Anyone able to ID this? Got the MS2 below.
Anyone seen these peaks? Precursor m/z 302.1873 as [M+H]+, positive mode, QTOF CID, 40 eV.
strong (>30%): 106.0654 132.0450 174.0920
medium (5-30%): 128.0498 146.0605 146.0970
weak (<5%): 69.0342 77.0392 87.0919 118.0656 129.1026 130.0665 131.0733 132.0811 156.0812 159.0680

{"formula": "C17H23N3O2", "smiles": "CC(=O)N1CCN(Cc2ccccc2NC(=O)C2CC2)CC1"}
